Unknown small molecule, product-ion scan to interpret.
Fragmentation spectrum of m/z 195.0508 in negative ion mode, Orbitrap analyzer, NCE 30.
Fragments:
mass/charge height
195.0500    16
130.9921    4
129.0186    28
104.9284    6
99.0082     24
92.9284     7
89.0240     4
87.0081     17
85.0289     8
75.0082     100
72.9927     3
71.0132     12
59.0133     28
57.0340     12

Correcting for [M-H]-, the parent compound comes out at 195.0508 + 1.0073 = 196.0581 Da.
Of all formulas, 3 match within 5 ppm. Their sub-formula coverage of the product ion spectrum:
C7H11ClF2N2 +1.0 ppm, 0%
C6H12O7 -1.2 ppm, 73%
C5H7F3N4O +4.5 ppm, 9%
Fragment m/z 75.0082 (C2H3O3-) is derivable from C6H12O7 only; C5H7F3N4O lacks the atoms for it.
C6H12O7 explains the most fragment signal, so it is taken as the formula (-1.2 ppm, 1 rings plus double bonds).
Interpretation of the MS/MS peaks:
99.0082 C4H3O3-, loss of C2H8O4
89.0240 C3H5O3-, loss of C3H6O4
87.0081 C3H3O3-, loss of C3H8O4
85.0289 C4H5O2-, loss of C2H6O5
75.0082 C2H3O3-, loss of C4H8O4
72.9927 C2HO3-, loss of C4H10O4
71.0132 C3H3O2-, loss of C3H8O5
59.0133 C2H3O2-, loss of C4H8O5; acetate or sugar cross-ring ion
57.0340 C3H5O-, loss of C3H6O6
Parts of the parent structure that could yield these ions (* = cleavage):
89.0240 *C(O)C(O)CO
75.0082 *C(O)C(=O)O
72.9927 *C(O)C(=O)O
59.0133 *C(O)CO
Biosynthetic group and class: Carbohydrates > Saccharides
Identified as gluconic acid (C6H12O7); SMILES: OCC(O)C(O)C(O)C(O)C(=O)O
